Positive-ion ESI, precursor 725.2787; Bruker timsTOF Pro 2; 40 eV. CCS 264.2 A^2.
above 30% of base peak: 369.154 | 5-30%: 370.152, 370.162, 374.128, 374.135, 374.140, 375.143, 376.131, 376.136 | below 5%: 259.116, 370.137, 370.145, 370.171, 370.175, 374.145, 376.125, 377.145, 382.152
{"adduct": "[2M+Na]+", "formula": "C16H22ClN5O2", "precursor_ion": "C32H44Cl2N10NaO4+", "groups": "amide, aryl chloride", "smiles": "Cn1cc(Cl)cc1C(=O)NC1CCCCC1Cc1n[nH]c(=O)n1C"}
